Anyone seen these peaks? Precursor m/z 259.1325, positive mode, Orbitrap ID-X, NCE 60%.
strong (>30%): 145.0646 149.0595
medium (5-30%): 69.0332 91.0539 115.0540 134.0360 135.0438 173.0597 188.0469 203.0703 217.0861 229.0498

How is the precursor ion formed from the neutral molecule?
[M+H]+
Which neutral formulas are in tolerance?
C14H20F2S (-0.6 ppm), C16H18O3 (-1.4 ppm), C10H19N4O2P (+2.6 ppm); 10 CHNOPSFCl formulas within 5 ppm
Formula:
C16H18O3
Which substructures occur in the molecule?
methoxy, benzene ring
SMILES:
C=CC(C)(C)c1c(OC)oc2cccc(C)c2c1=O
